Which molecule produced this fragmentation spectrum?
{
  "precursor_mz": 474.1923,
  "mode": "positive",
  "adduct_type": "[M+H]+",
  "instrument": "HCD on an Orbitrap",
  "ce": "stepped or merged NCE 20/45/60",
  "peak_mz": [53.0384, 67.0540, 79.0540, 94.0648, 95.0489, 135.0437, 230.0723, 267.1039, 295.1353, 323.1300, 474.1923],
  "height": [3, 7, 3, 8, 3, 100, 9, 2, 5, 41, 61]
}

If [M+H]+ is correct, the neutral compound is 474.1923 - 1.0073 = 473.1850 Da.
Mass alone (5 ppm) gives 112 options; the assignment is C26H24FN5O3, error -2.7 ppm, RDBE 17.
Product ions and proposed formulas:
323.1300 C18H16FN4O+, loss of C8H9NO2
295.1353 C17H16FN4+, loss of C9H9NO3
135.0437 C8H7O2+, loss of C18H18FN5O; methylenedioxybenzyl or methoxybenzoyl
94.0648 C6H8N+, loss of C20H17FN4O3
67.0540 C5H7+, loss of C21H18FN5O3
Product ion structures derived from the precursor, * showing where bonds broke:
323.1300 *C(=O)C1CCCN(c2nccn3nc(-c4ccc(F)cc4)cc23)C1
295.1353 *C1CCCN(c2nccn3nc(-c4ccc(F)cc4)cc23)C1
135.0437 *Cc1ccc2c(c1)OCO2
Spectrum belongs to N-[(2H-1,3-BENZODIOXOL-5-YL)METHYL]-1-[2-(4-FLUOROPHENYL)PYRAZOLO[1,5-A]PYRAZIN-4-YL]PIPERIDINE-3-CARBOXAMIDE (C26H24FN5O3); structure given as O=C(NCc1ccc2c(c1)OCO2)C1CCCN(c2nccn3nc(-c4ccc(F)cc4)cc23)C1.
Alternative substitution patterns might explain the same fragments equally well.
